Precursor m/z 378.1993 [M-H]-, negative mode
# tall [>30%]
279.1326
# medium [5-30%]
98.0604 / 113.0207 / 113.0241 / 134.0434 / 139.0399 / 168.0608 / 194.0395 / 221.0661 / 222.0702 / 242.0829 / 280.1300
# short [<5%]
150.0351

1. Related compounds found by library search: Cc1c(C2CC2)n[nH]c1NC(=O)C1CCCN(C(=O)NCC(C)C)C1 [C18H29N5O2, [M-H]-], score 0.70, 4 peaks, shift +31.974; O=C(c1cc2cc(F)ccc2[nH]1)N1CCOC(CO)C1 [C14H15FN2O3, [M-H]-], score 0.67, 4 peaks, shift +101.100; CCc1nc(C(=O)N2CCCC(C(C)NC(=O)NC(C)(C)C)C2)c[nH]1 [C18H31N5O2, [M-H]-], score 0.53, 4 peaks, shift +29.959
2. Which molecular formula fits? C20H27F2N3O2
3. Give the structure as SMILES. CC(C)CNC(=O)N1CCCC(C(=O)N2CCc3c(F)cc(F)cc3C2)C1
4. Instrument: Bruker timsTOF Pro 2
5. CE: 40 eV
6. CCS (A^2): 190.6
